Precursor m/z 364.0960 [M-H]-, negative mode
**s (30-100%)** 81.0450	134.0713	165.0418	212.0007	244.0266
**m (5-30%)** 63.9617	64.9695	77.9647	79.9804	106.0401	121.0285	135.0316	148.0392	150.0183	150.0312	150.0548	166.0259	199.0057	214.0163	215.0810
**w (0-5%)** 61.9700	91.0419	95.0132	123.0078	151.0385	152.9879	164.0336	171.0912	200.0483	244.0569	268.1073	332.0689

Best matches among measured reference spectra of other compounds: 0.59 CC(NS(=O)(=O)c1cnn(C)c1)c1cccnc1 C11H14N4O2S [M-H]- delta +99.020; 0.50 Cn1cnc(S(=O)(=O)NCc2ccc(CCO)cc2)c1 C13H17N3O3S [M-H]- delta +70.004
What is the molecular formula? C16H19N3O5S
Elemental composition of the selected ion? C16H18N3O5S-
Compound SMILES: COC(=O)c1ccc(OC)c(S(=O)(=O)NC2CCn3nccc3C2)c1
Which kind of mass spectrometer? Orbitrap ID-X
CE: 45% (normalized)
